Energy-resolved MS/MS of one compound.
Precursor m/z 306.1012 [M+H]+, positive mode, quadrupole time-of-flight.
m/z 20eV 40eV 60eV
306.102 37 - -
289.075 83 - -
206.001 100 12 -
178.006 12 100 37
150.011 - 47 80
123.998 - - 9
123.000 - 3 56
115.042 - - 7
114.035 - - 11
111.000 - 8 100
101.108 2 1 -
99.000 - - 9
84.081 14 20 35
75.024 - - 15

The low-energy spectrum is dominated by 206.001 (C10H5ClNO2+), the high-energy spectrum by 111.000 (C6H4Cl+).
What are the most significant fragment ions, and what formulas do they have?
289.075 C15H14ClN2O2+, 206.001 C10H5ClNO2+, 178.006 C9H5ClNO+, 150.011 C8H5ClN+, 114.035 C8H4N+, 111.000 C6H4Cl+, 84.081 C5H10N+, 75.024 C6H3+
Based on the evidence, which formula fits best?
C15H16ClN3O2
Best-matching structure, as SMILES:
NC1CCCN(C(=O)c2conc2-c2ccc(Cl)cc2)C1
